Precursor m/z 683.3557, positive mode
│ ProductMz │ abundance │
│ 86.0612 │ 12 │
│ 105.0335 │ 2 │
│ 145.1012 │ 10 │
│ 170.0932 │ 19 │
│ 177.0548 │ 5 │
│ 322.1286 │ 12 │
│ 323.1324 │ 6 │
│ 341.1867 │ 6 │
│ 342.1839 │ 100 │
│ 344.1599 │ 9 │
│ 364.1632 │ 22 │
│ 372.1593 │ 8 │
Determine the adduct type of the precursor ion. [2M+H]+. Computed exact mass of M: 341.1739. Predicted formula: C19H23N3O3. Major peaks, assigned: 170.0932 C7H12N3O2+, 145.1012 C11H13+, 86.0612 C4H8NO+. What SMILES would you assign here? Cc1noc(C2CC(O)CN2C(=O)Cc2ccc3c(c2)CCCC3)n1. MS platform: Bruker timsTOF Pro 2. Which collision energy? stepped 20/40/60 eV. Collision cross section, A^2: 254.2.
